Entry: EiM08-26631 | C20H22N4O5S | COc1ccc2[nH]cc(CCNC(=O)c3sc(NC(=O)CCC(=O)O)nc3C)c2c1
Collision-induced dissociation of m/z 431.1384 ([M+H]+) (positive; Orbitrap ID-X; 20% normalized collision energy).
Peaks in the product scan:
LARGE:
174.091 [C11H12NO+]; 241.027 [C9H9N2O4S+]; 273.123
MEDIUM:
159.022; 191.118 [C11H15N2O+]
